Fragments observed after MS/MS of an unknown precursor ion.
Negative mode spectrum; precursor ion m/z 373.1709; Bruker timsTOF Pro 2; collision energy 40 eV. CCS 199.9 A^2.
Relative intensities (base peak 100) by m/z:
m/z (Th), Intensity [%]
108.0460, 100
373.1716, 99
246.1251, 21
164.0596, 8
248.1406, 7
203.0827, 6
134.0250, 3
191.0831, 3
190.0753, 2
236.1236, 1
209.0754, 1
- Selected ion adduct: [M-H]-
- Parent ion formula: C19H25N4O2S-
- Major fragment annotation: 246.1251 C13H16N3O2-; 164.0596 C8H8N2O2-; 108.0460 C6H6NO-
- How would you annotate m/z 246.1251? C13H16N3O2-
- Proposed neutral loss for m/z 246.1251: C6H9NS
- Which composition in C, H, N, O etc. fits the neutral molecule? C19H26N4O2S
- Rings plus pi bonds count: 9
- Moieties: amide; phenol; tertiary amine; pyridine; piperidine; thiazole
- Any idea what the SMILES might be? CCc1nc(CN2CCC(CNC(=O)c3c(C)ccnc3O)CC2)cs1
